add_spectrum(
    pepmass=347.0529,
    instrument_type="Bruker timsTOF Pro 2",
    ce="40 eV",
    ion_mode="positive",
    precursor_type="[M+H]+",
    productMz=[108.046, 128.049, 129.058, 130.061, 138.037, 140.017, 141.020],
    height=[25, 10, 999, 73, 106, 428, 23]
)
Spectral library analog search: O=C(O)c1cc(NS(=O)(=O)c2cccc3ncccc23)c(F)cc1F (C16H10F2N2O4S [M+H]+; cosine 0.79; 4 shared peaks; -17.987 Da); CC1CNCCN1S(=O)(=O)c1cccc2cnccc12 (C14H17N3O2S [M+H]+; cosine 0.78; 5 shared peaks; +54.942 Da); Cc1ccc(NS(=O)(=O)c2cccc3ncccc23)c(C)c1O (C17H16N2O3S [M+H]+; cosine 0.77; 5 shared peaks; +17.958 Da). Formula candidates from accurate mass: C10H20Cl2N4OS2 (+0.2 ppm), C13H12F6O2S (-1.7 ppm), C16H14N2O3S2 (+3.0 ppm), C15H9F2N4O2P (+7.2 ppm); 133 CHNOPSFCl formulas within 10 ppm. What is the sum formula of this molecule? C16H14N2O3S2. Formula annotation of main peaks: 140.017 C6H6NOS+, 138.037 C7H8NS+, 129.058 C9H7N+. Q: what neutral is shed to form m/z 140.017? C10H9NO2S. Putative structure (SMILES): CS(=O)c1ccc(NS(=O)(=O)c2ccc3ncccc3c2)cc1.
